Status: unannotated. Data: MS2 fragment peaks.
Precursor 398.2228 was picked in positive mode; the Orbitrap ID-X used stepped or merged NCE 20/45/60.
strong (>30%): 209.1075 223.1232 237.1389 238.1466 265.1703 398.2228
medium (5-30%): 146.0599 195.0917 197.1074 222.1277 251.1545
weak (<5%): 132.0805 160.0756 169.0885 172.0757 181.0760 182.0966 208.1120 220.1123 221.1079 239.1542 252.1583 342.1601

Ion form [M+H]+; neutral M computed as 398.2228 - 1.0073 = 397.2155.
Searched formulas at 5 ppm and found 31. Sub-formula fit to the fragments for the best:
C26H27N3O +0.3 ppm, 99%
C23H28FN3O2 -2.6 ppm, 99%
C14H30F2N7O2P -2.9 ppm, 85%
C19H24FN9 +4.2 ppm, 94%
Result: C26H27N3O (+0.3 ppm, RDBE 15). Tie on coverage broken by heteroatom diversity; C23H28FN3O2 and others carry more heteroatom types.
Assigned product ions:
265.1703 C18H21N2+, loss of C8H7NO
251.1545 C17H19N2+, loss of C9H9NO
238.1466 C16H18N2+, loss of C10H10NO
237.1389 C16H17N2+, loss of C10H11NO
223.1232 C15H15N2+, loss of C11H13NO
209.1075 C14H13N2+, loss of C12H15NO
197.1074 C13H13N2+, loss of C13H15NO
195.0917 C13H11N2+, loss of C13H17NO
146.0599 C9H8NO+, loss of C17H20N2
Annotation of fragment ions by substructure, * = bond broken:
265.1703 *CCN1CCC(C)(C)c2cc(-c3cccnc3)ccc21
251.1545 *CN1CCC(C)(C)c2cc(-c3cccnc3)ccc21
238.1466 *N1CCC(C)(C)c2cc(-c3cccnc3)ccc21
237.1389 *N1CCC(C)(C)c2cc(-c3cccnc3)ccc21
Best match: STAT5-IN-2 (C26H27N3O), SMILES CC1(C)CCN(CCOc2ccc3[nH]ccc3c2)c2ccc(-c3cccnc3)cc21
